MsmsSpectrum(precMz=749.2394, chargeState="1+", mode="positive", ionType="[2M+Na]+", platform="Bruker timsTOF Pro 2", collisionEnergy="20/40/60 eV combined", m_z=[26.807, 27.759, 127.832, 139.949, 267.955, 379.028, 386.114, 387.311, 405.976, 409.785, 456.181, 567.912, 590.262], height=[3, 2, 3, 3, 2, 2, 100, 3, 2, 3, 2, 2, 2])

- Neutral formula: C17H21N3O4S
